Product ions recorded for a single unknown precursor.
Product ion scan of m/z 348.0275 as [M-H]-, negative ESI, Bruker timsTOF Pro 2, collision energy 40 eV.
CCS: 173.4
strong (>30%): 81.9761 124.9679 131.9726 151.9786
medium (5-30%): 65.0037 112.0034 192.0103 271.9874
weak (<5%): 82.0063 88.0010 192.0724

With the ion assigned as [M-H]-, the free molecule has mass 348.0275 + 1.0073 = 349.0348.
Exam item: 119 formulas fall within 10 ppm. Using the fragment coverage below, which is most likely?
C12H10F3N3O4S +1.0 ppm, 100%
C10H13ClN5O5P +1.4 ppm, 100%
C9H12ClN7O4S -3.5 ppm, 100%
Coverage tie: C12H10F3N3O4S and C10H13ClN5O5P. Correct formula C12H10F3N3O4S, mass error +1.0 ppm, RDBE 8.
Annotated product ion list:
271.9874 C10H3F3N2O2S-, loss of C2H6NO2
151.9786 C4HF3NS-, loss of C8H8N2O4
131.9726 C4F2NS-, loss of C8H9FN2O4
81.9761 C3NS-, loss of C9H9F3N2O4
65.0037 C4HO-, loss of C8H8F3N3O3S
The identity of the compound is o1c(C(=O)NC(CC)c2nc(C(F)(F)F)cs2)ccc1[N+](=O)[O-], formula C12H10F3N3O4S.
Why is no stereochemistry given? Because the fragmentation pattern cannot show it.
